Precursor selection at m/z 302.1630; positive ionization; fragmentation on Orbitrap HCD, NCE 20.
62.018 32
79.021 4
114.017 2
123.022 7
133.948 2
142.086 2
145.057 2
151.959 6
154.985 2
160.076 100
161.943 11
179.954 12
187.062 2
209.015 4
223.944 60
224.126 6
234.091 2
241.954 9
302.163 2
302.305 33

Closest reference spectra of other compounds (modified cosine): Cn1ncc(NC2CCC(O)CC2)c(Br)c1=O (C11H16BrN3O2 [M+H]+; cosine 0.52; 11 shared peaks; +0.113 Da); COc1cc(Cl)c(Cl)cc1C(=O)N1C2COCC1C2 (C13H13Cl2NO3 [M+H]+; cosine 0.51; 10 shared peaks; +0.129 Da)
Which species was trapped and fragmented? [M]+
Based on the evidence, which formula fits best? C17H22N2O3
